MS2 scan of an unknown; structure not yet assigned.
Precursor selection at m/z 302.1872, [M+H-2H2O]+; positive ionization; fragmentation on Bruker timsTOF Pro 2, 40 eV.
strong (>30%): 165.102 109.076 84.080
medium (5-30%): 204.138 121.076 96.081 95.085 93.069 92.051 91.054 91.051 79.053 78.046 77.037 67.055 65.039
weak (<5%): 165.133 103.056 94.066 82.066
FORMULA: C17H27N3O4
SMILES: COC1CC(C(=O)N2CCCC2)N(C(=O)CC2CCCC(=O)N2)C1
